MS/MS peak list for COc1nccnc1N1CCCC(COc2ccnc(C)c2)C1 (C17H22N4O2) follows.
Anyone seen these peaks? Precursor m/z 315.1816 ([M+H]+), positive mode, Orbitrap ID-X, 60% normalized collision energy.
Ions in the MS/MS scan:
81.045  31 C4H5N2+
81.070  29 C6H9+
83.060  22 C4H7N2+
111.055  89 C5H7N2O+
122.071  147 C6H8N3+
138.066  45 C6H8N3O+
152.082  999 C7H10N3O+
206.129  134 C11H16N3O+
